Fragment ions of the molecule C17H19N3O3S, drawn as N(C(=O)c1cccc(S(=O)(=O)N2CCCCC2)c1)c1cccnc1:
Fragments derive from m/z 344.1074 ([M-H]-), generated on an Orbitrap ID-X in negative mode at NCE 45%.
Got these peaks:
MZ=63.962|INT=5[O2S-] MZ=64.970|INT=7[HO2S-] MZ=93.045|INT=4[C5H5N2-] MZ=108.021|INT=5 MZ=119.025|INT=12[C6H3N2O-] MZ=148.043|INT=100[C5H10NO2S-] MZ=196.064|INT=33[C12H8N2O-] MZ=344.107|INT=12[C17H18N3O3S-]
